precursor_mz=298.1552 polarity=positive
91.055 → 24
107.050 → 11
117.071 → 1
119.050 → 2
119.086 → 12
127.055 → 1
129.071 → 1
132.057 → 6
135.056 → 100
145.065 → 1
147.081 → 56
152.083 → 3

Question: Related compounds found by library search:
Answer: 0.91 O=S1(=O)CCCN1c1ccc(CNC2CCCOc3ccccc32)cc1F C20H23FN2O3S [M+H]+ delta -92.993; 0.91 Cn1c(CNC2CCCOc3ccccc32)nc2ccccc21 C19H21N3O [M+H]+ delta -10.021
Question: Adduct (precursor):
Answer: [M+H]+
Question: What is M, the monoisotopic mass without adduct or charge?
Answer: 297.1477
Question: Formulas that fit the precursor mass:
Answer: C17H19N3O2 (+0.7 ppm), C10H19N9S (-1.6 ppm), C12H20ClN7 (+3.5 ppm), C10H16FN9O (+5.9 ppm); 23 CHNOPSFCl formulas within 10 ppm
Question: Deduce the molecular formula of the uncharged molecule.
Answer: C17H19N3O2
Question: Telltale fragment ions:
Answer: 91.055 = benzyl/tropylium
Question: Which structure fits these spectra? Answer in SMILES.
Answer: O=C(NC1CCCOc2ccccc21)c1cc2n(n1)CCC2
Question: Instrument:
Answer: Bruker timsTOF Pro 2
Question: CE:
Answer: 40 eV
Question: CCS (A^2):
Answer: 253.2
